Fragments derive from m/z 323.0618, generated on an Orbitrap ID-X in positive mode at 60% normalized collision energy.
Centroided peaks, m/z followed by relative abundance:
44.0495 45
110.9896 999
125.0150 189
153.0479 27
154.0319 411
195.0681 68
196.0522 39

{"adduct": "[M+H]+", "formula": "C15H15ClN2O2S", "diagnostic_ions": "125.0150 = chlorobenzyl", "groups": "amide, benzene ring, thiophene, aryl chloride", "smiles": "c1cc(Cl)ccc1CC(=O)NCCNC(=O)c1cccs1"}
